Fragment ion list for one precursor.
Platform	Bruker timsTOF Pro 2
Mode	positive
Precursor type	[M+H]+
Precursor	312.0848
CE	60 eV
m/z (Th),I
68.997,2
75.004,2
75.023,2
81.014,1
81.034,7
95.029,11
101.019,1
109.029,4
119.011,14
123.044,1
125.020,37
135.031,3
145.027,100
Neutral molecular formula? C15H12F3NO3
Proposed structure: CN(Cc1cc(F)c(F)c(F)c1)C(=O)c1cc(O)cc(O)c1
